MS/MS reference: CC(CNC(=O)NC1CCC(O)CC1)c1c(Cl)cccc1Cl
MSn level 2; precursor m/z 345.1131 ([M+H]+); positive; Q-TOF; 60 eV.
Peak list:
faint: 79.0553 [C6H7+]. moderate: 81.0709 [C6H9+] 123.0003 [C7H4Cl+]. intense: 158.9770 [C7H5Cl2+].
CCS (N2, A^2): 177.0
